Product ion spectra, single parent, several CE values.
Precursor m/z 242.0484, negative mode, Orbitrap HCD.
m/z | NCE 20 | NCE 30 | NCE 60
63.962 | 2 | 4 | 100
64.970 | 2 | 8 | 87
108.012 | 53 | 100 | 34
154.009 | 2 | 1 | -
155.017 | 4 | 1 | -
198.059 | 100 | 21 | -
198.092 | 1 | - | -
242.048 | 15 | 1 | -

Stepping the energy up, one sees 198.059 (C9H12NO2S-) lose its lead to 63.962 (O2S-).
{"adduct": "[M-H]-", "fragments": "198.059 C9H12NO2S-, 108.012 C2H6NO2S-, 64.970 HO2S-, 63.962 O2S-", "formula": "C10H13NO4S", "smiles": "OC(=O)c1cc(S(=O)(=O)N(C)C)ccc1C"}
